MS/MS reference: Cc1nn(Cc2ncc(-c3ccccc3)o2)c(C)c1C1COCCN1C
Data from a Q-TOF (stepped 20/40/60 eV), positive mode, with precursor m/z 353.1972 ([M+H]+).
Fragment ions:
#,m/z (Th),Relative intensity
1,77.0392,68
2,103.0550,949
3,105.0343,74
4,123.0926,22
5,158.0608,605
6,164.1192,21
7,195.1370,50
8,280.1449,79
9,296.1401,30
10,353.1981,999
